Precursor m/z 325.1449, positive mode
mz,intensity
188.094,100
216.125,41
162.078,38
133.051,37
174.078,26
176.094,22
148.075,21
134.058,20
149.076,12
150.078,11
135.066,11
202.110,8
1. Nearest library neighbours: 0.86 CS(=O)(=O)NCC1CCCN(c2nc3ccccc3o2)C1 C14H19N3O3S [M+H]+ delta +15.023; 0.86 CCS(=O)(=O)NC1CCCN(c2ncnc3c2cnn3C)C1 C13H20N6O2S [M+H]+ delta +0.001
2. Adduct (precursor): [M+H]+
3. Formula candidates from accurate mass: C10H21FN6O3S (-1.1 ppm), C15H23F3O2S (+1.7 ppm), C13H20N6O2S (+2.4 ppm), C15H20F4O3 (+8.5 ppm); 49 CHNOPSFCl formulas within 10 ppm
4. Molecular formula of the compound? C13H20N6O2S
5. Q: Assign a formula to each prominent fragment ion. 216.125 C11H14N5+; 188.094 C9H10N5+; 174.078 C8H8N5+; 162.078 C7H8N5+; 133.051 C6H5N4+
6. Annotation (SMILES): Cn1ncc2c(N3CCCC(CNS(C)(=O)=O)C3)ncnc21
7. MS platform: Bruker timsTOF Pro 2
8. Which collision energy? 60 eV
9. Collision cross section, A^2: 169.7
